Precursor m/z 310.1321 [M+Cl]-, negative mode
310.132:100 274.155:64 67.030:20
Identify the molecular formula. C15H21N3O2. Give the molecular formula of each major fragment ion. 274.155 C15H20N3O2-; 67.030 C3H3N2-. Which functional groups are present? amide; pyridine. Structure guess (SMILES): Cc1ncccc1C(=O)NCC(=O)NC1CCCCC1. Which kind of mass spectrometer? Orbitrap ID-X. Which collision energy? NCE 15/20/60 merged.
